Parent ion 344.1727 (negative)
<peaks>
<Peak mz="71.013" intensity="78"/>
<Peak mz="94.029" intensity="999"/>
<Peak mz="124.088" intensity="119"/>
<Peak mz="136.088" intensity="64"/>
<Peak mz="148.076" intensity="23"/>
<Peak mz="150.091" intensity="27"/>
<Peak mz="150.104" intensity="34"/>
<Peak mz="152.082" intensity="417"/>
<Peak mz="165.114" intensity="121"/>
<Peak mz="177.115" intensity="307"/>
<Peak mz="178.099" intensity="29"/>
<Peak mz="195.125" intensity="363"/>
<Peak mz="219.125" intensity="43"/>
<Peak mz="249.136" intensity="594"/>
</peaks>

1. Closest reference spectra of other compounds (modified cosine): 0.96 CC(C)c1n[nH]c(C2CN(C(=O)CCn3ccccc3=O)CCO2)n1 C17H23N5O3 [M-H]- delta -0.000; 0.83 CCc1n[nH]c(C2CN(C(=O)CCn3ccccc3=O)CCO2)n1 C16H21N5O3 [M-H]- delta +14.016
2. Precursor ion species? [M-H]-
3. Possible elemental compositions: C17H23N5O3 (-0.3 ppm), C16H31Cl2F2N (-0.5 ppm), C11H28ClN5O5 (+6.0 ppm); 36 CHNOPSFCl formulas within 10 ppm
4. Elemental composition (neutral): C17H23N5O3
5. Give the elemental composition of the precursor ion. C17H22N5O3-
6. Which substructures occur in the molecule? amide; pyridine; morpholine
7. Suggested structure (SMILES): C(=O)(CCn1ccccc1=O)N1CCOC(c2nc(CCC)n[nH]2)C1
8. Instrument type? Bruker timsTOF Pro 2
9. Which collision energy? 40 eV
10. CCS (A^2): 194.6
